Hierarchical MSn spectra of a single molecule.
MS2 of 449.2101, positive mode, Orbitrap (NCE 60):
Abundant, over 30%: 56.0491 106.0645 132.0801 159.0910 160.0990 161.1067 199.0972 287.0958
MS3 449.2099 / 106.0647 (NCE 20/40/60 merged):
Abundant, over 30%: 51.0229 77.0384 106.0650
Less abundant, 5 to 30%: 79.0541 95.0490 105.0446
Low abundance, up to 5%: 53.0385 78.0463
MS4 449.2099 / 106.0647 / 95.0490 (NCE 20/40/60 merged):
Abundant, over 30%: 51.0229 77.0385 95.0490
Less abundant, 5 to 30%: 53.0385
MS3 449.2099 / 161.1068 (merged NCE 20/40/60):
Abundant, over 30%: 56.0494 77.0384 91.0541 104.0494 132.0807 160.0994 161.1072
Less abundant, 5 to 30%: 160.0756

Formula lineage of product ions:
C24H29N6OS+, minus C17H21N5OS gives C7H8N+
C24H29N6OS+, minus C14H16N4OS gives C10H13N2+
Question: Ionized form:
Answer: [M+H]+
Question: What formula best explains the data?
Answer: C24H28N6OS
Question: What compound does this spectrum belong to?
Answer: 1-(4-PHENYLPIPERAZIN-1-YL)-2-{2-[2-(THIOMORPHOLIN-4-YL)PYRIDIN-4-YL]-1H-IMIDAZOL-1-YL}ETHAN-1-ONE
Question: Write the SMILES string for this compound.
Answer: O=C(Cn1ccnc1-c1ccnc(N2CCSCC2)c1)N1CCN(c2ccccc2)CC1
